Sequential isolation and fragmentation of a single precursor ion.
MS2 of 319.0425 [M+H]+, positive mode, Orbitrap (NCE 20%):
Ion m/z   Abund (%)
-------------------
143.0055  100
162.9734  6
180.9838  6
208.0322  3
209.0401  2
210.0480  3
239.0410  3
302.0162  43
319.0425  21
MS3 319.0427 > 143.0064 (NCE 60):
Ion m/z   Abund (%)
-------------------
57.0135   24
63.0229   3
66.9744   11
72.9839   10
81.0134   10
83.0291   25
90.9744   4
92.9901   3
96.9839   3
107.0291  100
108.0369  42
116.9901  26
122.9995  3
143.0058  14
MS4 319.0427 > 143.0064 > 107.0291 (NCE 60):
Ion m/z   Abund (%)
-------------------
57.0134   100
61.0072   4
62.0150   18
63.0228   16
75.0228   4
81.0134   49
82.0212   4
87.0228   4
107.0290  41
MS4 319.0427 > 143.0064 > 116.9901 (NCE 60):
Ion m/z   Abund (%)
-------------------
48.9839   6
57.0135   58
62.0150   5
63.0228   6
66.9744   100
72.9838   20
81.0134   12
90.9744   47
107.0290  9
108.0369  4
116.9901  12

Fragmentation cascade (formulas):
C11H13ClFN4O2S+ -(C4H8N4O2S)-> C7H5ClF+ -(ClH)-> C7H4F+
C11H13ClFN4O2S+ -(C4H8N4O2S)-> C7H5ClF+ -(C2H2)-> C5H3ClF+
{"formula": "C11H12ClFN4O2S", "smiles": "NS(=O)(=O)CCc1cn(Cc2ccc(F)c(Cl)c2)nn1"}
